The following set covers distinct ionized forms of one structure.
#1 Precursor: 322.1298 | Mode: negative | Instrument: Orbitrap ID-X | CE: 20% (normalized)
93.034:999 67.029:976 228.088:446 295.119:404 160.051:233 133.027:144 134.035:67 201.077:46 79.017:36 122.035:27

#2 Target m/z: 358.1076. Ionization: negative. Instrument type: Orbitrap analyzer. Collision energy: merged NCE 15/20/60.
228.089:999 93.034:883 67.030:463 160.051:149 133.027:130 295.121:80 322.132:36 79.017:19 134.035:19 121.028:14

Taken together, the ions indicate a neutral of 323.1371 from 322.1298 as [M-H]-; 323.1382 from 358.1076 as [M+Cl]-.
- State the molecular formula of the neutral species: C17H17N5O2
- Top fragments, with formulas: from the [M+Cl]- precursor, 295.121 C16H15N4O2-, 228.089 C11H10N5O-, 160.051 C8H6N3O-, 93.034 C6H5O-, 67.030 C3H3N2-
- Proposed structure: N#Cc1nc(COc2ccccc2)oc1NCCCn1ccnc1
